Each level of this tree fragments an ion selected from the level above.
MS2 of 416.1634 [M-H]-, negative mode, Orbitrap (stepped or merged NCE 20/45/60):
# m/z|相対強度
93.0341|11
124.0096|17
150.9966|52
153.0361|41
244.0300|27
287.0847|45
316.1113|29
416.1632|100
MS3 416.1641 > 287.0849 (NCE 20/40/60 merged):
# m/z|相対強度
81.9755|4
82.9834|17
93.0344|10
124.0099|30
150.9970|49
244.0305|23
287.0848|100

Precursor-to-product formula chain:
C21H26N3O4S- -(C6H11NO2)-> C15H15N2O2S-
Question: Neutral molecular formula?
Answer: C21H27N3O4S
Question: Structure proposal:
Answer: CC(C)Oc1ccc(C(=O)Nc2nc3c(s2)CN(C(=O)OC(C)(C)C)CC3)cc1
Question: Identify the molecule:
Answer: autogramin-2
